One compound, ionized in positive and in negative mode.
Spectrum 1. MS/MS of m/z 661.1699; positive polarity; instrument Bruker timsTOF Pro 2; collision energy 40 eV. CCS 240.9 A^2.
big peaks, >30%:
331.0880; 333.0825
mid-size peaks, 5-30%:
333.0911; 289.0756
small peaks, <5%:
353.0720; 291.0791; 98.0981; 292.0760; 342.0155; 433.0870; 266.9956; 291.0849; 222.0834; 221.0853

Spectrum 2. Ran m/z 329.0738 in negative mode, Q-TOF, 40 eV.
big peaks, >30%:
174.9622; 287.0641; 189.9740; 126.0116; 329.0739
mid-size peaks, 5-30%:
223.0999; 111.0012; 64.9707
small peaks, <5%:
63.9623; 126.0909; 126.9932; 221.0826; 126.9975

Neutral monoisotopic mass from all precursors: 330.0813 from 661.1699 as [2M+H]+; 330.0811 from 329.0738 as [M-H]-.
{"formula": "C14H19ClN2O3S", "fragments": "from the [2M+H]+ precursor, 331.0880 C14H20ClN2O3S+", "smiles": "CC(=O)N1CCC(CNS(=O)(=O)c2cccc(Cl)c2)CC1"}
